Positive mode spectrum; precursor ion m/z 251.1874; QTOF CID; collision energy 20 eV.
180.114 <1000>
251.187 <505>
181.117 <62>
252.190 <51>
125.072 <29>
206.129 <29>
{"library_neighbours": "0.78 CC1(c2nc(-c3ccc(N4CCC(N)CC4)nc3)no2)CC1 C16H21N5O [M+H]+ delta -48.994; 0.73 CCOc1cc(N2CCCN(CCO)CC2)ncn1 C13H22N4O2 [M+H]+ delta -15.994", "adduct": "[M+H]+", "neutral_mass": "250.1794", "formula": "C13H22N4O", "fragments": "180.114 C9H14N3O+", "smiles": "c1(C)c(OC)nc(C)nc1N1CCN(CC)CC1"}
